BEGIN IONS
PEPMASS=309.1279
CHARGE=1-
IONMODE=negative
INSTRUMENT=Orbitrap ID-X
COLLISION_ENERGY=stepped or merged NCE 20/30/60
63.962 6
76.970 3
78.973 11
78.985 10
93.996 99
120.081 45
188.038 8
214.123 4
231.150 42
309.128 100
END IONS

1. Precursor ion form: [M-H]-
2. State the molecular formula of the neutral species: C15H22N2O3S
3. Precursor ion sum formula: C15H21N2O3S-
4. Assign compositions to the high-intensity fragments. 231.150 C14H19N2O-, 120.081 C8H10N-, 93.996 CH4NO2S-, 78.985 CH3O2S-, 78.973 HNO2S-
5. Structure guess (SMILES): Cc1cc(C)cc(NC(=O)C2CCN(S(C)(=O)=O)CC2)c1
